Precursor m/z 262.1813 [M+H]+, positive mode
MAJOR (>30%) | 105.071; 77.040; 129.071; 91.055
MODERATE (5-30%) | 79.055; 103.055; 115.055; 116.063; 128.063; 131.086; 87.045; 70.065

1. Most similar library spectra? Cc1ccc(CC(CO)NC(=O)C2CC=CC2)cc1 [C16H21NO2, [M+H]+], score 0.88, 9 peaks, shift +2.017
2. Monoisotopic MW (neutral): 261.1729
3. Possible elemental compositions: C13H24FNO3 (0.0 ppm), C16H23NO2 (+4.4 ppm), C11H21F2N5 (-9.5 ppm); 6 CHNOPSFCl formulas within 10 ppm
4. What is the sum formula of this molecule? C16H23NO2
5. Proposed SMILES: Cc1ccc(CC2CCCN2CCCC(=O)O)cc1
6. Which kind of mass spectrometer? Bruker timsTOF Pro 2
7. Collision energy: 60 eV
8. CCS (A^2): 157.0
